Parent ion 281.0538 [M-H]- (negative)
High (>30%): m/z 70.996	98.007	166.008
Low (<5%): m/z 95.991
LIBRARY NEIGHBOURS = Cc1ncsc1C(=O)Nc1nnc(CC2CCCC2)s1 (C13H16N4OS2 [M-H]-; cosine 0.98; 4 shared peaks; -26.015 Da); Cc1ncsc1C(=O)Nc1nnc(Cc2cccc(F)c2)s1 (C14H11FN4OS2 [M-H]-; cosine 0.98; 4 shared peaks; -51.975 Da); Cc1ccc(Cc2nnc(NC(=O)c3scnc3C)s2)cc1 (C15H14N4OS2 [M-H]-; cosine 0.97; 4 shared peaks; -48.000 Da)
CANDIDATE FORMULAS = C11H14N4OS2 (+0.6 ppm), C8H10ClF3N6 (+1.1 ppm), C16H8F2N2O (+2.2 ppm), C9H15ClN2O6 (-2.8 ppm); 45 CHNOPSFCl formulas within 10 ppm
FORMULA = C11H14N4OS2
PRECURSOR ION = C11H13N4OS2-
FRAGMENTS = 166.008 C6H4N3OS-, 98.007 C4H4NS-, 95.991 C4H2NS-
SMILES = Cc1ncsc1C(=O)Nc1nnc(CC(C)C)s1
NAME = 4-methyl-N-[5-(2-methylpropyl)-1,3,4-thiadiazol-2-yl]-1,3-thiazole-5-carboxamide
INSTRUMENT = Bruker timsTOF Pro 2
COLLISION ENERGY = 60 eV
CCS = 167.6
